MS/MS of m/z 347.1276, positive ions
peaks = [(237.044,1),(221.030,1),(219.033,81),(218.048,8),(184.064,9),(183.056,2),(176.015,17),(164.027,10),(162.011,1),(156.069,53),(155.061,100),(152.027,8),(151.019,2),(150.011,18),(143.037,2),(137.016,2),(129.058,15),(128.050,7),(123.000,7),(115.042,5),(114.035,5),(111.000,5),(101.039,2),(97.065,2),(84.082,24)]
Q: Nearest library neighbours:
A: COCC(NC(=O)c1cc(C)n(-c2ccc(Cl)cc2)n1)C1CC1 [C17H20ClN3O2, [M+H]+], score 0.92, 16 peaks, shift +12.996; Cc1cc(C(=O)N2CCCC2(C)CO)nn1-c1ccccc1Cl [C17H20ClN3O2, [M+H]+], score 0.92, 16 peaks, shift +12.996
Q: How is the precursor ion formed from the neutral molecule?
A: [M+H]+
Q: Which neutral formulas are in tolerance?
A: C17H19ClN4O2 (+1.9 ppm), C12H27O7PS (-3.4 ppm), C9H24Cl2N8S (-5.3 ppm), C17H24ClFO2S (+9.7 ppm); 89 CHNOPSFCl formulas within 10 ppm
Q: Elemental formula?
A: C17H19ClN4O2
Q: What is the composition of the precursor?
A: C17H20ClN4O2+
Q: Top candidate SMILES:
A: Cc1cc(C(=O)NC2CCCCNC2=O)nn1-c1ccccc1Cl
Q: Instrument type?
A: Bruker timsTOF Pro 2
Q: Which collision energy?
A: 60 eV
Q: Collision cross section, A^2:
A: 255.0
